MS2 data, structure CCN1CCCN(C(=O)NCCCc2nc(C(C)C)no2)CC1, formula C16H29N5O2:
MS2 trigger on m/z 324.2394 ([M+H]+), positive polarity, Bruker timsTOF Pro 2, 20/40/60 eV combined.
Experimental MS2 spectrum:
129.1392:100 <C7H17N2+>,86.0968:8 <C5H12N+>,101.1076:8 <C5H13N2+>,127.0869:6 <C6H11N2O+>,72.0810:3 <C4H10N+>,324.2397:3 <C16H30N5O2+>,127.1234:3 <C7H15N2+>
Ion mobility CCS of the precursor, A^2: 172.9
